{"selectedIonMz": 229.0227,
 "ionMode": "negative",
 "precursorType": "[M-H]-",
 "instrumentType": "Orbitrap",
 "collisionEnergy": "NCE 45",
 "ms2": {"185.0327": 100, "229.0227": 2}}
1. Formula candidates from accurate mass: C9H5F3N2O2 (-1.5 ppm), C6H12ClFN2O2S (+3.4 ppm), C12H4F2N2O (+3.5 ppm); 11 CHNOPSFCl formulas within 5 ppm
2. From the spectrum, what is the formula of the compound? C9H5F3N2O2
3. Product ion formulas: 185.0327 C8H4F3N2-
4. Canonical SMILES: O=C(O)c1ccc2nc(C(F)(F)F)[nH]c2c1
